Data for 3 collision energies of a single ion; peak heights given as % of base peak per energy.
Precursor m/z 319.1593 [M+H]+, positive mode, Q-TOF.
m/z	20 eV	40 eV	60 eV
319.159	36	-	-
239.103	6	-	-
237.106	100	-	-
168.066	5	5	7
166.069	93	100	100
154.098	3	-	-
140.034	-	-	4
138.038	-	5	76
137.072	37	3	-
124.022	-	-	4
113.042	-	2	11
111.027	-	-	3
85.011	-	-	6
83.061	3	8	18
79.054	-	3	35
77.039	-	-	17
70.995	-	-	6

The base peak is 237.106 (C12H17N2OS+) when the collision energy is low and 166.069 (C9H12NS+) when it is high.
Candidate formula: C16H22N4OS. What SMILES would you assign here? Cc1cnn(CCC(=O)NC(C)c2nc3c(s2)CCCC3)c1. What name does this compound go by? 3-(4-methyl-1H-pyrazol-1-yl)-N-[1-(4,5,6,7-tetrahydro-1,3-benzothiazol-2-yl)ethyl]propanamide.
